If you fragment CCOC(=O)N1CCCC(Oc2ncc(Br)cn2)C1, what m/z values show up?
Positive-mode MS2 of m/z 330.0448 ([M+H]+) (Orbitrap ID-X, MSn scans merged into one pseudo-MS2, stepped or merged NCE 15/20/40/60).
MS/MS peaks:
42.034|52 "C2H4N+"
55.054|89 "C4H7+"
56.049|402 "C3H6N+"
67.054|39 "C5H7+"
82.065|22 "C5H8N+"
84.081|871 "C5H10N+"
112.112|148 "C7H14N+"
128.071|563 "C6H10NO2+"
156.102|1000 "C8H14NO2+"
